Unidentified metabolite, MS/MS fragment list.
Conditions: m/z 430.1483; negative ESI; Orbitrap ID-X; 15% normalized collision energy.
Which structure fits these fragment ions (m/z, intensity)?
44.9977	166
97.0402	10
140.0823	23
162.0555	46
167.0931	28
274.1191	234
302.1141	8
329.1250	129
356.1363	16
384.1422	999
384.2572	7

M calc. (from [M+HCOO]-): 430.1483 - 44.9982 = 385.1501 Da
Taking C17H19N7O4 from the 48 candidates at 5 ppm (+0.6 ppm error, RDBE 12).
MS2 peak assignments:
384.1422 C17H18N7O4-, loss of formic acid from the adduct (CH2O2)
274.1191 C14H16N3O3-, loss of C4H4N4O3
162.0555 C9H8NO2-, loss of C9H12N6O4
Fragment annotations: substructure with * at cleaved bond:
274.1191 *N1CCN(C(=O)Cc2nc(-c3ccco3)oc2C)CC1
162.0555 *Cc1nc(-c2ccco2)oc1C
Confirmed: n1nncn1CC(=O)N1CCN(C(=O)Cc2nc(-c3ccco3)oc2C)CC1 (C17H19N7O4).
